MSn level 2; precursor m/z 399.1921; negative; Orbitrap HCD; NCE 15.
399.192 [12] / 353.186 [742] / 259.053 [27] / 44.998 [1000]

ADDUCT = [M+HCOO]-
NEUTRAL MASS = 354.1943
FORMULA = C21H26N2O3
FRAGMENTS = 353.186 C21H25N2O3-, 44.998 CHO2-
SMILES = COC(=O)C1C(O)CCC2CN3CCc4c([nH]c5ccccc45)C3CC21
